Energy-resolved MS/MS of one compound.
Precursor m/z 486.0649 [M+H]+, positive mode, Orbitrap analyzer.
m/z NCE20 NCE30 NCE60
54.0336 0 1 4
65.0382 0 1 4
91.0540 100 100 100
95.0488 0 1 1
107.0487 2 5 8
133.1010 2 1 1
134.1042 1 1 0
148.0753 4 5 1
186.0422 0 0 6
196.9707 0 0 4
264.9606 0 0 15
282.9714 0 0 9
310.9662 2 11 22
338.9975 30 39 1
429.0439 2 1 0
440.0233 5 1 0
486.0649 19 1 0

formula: C22H20BrN3O5
smiles: n1c(C(=O)OCC)c(OCC(=O)NCc2ccccc2)cc(=O)n1-c1cccc(Br)c1
